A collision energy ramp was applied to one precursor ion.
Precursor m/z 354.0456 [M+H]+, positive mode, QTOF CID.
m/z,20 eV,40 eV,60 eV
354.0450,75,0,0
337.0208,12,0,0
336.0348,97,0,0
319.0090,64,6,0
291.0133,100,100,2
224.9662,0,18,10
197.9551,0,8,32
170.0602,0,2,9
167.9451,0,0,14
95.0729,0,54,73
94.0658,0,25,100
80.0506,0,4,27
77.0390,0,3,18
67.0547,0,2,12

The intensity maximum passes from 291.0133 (C13H12BrN2O+) at low energy to 94.0658 (C6H8N+) at high energy.
Write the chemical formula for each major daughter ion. 337.0208 C14H14BrN2O3+; 336.0348 C14H15BrN3O2+; 319.0090 C14H12BrN2O2+; 291.0133 C13H12BrN2O+; 224.9662 C8H6BrN2O+; 197.9551 C7H5BrNO+; 167.9451 C6H3BrN+; 95.0729 C6H9N+. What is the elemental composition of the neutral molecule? C14H16BrN3O3. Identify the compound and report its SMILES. NC(=O)CC1(O)CCCN(c2noc3ccc(Br)cc23)C1.
